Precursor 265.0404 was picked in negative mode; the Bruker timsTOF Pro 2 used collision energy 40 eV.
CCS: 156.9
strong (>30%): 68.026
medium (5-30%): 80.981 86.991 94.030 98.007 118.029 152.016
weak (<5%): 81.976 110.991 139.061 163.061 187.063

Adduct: [M-H]-
Formula: C10H10N4O3S
Groups: carboxylic acid; amide; thiophene
Smiles: O=C(CCn1cncn1)Nc1cc(C(=O)O)cs1
Name: 5-[3-(1H-1,2,4-triazol-1-yl)propanamido]thiophene-3-carboxylic acid
